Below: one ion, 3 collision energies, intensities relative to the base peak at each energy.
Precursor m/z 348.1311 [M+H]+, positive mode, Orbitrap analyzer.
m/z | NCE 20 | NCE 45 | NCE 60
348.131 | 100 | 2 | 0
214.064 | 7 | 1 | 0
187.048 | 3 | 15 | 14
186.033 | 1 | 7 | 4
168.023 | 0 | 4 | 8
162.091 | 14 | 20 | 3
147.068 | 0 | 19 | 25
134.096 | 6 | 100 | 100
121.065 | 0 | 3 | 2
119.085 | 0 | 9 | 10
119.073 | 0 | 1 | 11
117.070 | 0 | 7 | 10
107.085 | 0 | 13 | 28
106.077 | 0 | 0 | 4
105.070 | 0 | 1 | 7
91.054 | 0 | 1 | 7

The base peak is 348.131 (C18H17F3N3O+) when the collision energy is low and 134.096 (C9H12N+) when it is high.
{"formula": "C18H16F3N3O", "smiles": "c1ccc2c(c1)nc(C(F)(F)F)n2CC(=O)Nc1cc(C)cc(C)c1"}
